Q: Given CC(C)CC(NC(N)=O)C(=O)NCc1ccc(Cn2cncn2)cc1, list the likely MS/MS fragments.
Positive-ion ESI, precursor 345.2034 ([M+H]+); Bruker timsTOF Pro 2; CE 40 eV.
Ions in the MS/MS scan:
major, >30%: 120.0811 [C8H10N+]; 86.0964 [C5H12N+]; 216.1388 [C14H18NO+] | moderate, 5-30%: 118.0655 [C8H8N+]; 129.1026 [C6H13N2O+]; 93.0701 [C7H9+]; 91.0543 [C7H7+]; 172.0878 [C10H10N3+]
CCS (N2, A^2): 179.8
